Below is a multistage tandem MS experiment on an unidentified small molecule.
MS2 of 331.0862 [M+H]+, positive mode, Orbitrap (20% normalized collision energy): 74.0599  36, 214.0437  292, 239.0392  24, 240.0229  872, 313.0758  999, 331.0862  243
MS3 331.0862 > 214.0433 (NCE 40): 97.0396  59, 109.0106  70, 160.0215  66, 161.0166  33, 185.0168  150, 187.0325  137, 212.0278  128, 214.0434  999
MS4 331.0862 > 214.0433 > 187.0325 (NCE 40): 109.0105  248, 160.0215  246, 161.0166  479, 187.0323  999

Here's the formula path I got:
C15H15N4O3S+ -(C4H7NO3)-> C11H8N3S+ -(CHN)-> C10H7N2S+
formula: C15H14N4O3S
smiles: O=C(NC(CO)CO)c1nccnc1-c1nc2ccccc2s1
